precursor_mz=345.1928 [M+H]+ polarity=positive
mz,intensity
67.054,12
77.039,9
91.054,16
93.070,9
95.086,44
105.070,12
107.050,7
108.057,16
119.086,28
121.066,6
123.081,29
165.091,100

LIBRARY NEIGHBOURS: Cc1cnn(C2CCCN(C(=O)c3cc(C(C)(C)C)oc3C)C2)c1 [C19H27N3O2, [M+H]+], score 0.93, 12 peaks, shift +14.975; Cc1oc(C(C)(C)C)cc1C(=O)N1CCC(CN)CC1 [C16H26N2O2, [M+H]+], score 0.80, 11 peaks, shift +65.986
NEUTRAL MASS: 344.1848
CANDIDATE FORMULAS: C18H24N4O3 (+2.0 ppm), C10H28N6O5S (+3.9 ppm), C10H29ClN8OS (-5.3 ppm), C17H28O7 (+5.9 ppm), C12H29ClN4O5 (+8.4 ppm); 43 CHNOPSFCl formulas within 10 ppm
FORMULA: C18H24N4O3
SMILES: Cc1oc(C(C)(C)C)cc1C(=O)N1CCC(C(=O)Nc2cn[nH]c2)C1
INSTRUMENT: Bruker timsTOF Pro 2
COLLISION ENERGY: 60 eV
CCS: 193.1
